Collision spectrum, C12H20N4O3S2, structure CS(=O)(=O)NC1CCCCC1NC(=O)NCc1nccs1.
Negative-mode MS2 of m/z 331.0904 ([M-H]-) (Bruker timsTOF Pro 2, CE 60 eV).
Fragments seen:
63.962 16 O2S-
78.985 10 CH3O2S-
93.997 35 CH4NO2S-
176.062 29 C6H12N2O2S-
191.086 100 C7H15N2O2S-
CCS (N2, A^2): 184.3
